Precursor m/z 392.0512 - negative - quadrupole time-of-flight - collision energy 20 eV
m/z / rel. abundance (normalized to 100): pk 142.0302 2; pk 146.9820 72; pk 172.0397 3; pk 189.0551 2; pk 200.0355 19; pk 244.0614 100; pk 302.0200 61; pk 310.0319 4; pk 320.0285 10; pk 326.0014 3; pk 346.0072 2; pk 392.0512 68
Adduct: [M-H]-
Neutral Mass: 393.0579
Fragments: 302.0200 C16H7ClF2NO-; 244.0614 C13H10NO4-; 146.9820 C6H2ClF2-
Formula: C19H14ClF2NO4
Rdbe: 12
Groups: ester, amide, benzene ring, furan, aryl fluoride, aryl chloride
Smiles: CCOC(=O)c1oc2ccccc2c1CNC(=O)c1cc(F)c(F)cc1Cl
Name: ethyl 3-{[(2-chloro-4,5-difluorophenyl)formamido]methyl}-1-benzofuran-2-carboxylate
